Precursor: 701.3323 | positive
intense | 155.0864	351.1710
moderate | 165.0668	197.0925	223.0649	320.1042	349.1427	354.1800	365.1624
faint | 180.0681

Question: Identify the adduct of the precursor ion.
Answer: [2M+H]+
Question: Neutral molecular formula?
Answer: C21H22N2O3
Question: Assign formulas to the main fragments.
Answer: 351.1710 C21H23N2O3+; 197.0925 C9H13N2O3+; 165.0668 C8H9N2O2+; 155.0864 C12H11+
Question: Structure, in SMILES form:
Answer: COC(=O)c1[nH]c(C)c(C(=O)NC(C)c2ccc3ccccc3c2)c1C
Question: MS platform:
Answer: Bruker timsTOF Pro 2
Question: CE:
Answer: 20/40/60 eV combined
Question: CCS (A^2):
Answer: 255.1
